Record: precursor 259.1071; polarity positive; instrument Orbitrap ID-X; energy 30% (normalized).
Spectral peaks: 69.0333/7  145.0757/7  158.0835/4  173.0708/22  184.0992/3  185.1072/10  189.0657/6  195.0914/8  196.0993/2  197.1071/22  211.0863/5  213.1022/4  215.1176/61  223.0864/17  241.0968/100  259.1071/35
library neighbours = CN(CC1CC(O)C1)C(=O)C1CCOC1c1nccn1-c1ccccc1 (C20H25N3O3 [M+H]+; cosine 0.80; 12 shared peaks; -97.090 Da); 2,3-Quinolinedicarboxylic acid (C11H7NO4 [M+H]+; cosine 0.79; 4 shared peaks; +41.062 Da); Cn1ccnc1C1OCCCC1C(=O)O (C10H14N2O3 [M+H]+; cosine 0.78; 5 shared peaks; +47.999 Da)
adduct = [M+H]+
neutral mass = 258.1004
candidate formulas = C10H18F3O2P (+0.7 ppm), C8H15N6O2P (+1.6 ppm), C14H14N2O3 (-2.4 ppm), C7H11FN8O2 (+3.6 ppm); 10 CHNOPSFCl formulas within 5 ppm
formula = C14H14N2O3
fragments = 241.0968 C14H13N2O2+; 215.1176 C13H15N2O+; 197.1071 C13H13N2+
rdbe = 9
smiles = C1COC(c2nccn2-c2ccccc2)C1C(=O)O
